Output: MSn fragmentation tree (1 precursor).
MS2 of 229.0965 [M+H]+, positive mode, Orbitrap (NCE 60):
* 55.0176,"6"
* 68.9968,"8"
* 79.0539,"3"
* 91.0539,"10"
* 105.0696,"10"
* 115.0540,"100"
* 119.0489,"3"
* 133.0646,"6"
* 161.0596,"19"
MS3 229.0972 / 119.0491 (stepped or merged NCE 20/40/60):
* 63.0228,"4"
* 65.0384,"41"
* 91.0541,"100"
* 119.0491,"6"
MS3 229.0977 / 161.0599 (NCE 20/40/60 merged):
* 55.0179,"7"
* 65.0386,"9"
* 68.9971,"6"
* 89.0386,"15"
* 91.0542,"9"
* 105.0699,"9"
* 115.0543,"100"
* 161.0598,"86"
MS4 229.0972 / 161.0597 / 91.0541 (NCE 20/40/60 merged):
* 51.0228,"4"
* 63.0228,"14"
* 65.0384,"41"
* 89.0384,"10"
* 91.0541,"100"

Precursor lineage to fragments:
C13H13N2O2+, minus C5H6N2O gives C8H7O+
C13H13N2O2+, minus C3H4N2 gives C10H9O2+, minus C3H2O2 gives C7H7+
1. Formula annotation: C13H12N2O2
2. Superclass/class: Phenylpropanoids and polyketides > Cinnamic acids and derivatives > Cinnamic acids
3. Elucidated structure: C(=O)(O)C=Cc1ccc(Cn2ccnc2)cc1
4. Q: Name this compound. ozagrel
